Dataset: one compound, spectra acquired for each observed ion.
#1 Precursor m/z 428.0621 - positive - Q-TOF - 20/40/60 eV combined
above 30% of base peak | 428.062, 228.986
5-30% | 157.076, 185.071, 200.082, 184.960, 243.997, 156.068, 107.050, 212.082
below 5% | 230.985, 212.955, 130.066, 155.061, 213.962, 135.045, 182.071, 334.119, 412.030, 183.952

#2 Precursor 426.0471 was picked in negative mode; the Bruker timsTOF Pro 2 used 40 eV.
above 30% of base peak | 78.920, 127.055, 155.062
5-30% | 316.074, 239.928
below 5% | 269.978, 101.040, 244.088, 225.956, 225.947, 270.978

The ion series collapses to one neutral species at 427.0548 from 428.0621 as [M+H]+; 427.0544 from 426.0471 as [M-H]-.
Formula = C20H18BrN3O3
Fragments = from the [M+H]+ precursor, 228.986 C9H10BrO2+, 200.082 C11H10N3O+, 185.071 C11H9N2O+, 184.960 C7H6BrO+, 157.076 C10H9N2+
Smiles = n1cc(C(=O)NCc2cc(OC)c(OC)cc2Br)cc(-c2ccccc2)n1
